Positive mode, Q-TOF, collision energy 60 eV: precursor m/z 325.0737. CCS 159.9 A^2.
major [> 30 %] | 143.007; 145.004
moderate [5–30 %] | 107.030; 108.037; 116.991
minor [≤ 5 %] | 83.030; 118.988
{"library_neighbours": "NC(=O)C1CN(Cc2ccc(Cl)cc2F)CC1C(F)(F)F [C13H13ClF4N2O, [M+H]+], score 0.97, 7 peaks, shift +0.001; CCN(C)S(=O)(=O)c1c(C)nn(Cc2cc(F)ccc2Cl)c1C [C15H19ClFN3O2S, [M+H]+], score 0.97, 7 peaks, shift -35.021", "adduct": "[M+H]+", "formula": "C13H13ClF4N2O", "precursor_ion": "C13H14ClF4N2O+", "fragments": "108.037 C7H5F+, 107.030 C7H4F+", "smiles": "C1C(C(F)(F)F)C(C(N)=O)CN1Cc1c(F)cccc1Cl"}
